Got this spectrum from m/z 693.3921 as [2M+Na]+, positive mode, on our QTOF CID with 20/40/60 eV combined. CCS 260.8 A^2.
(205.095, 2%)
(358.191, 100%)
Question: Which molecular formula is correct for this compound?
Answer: C18H26FN3O2
Question: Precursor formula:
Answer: C36H52F2N6NaO4+
Question: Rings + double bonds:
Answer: 7
Question: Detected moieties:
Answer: amide, urea, benzene ring, aryl fluoride
Question: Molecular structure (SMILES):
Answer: CC(Cc1ccccc1F)NC(=O)NCCNC(=O)C1CCCC1
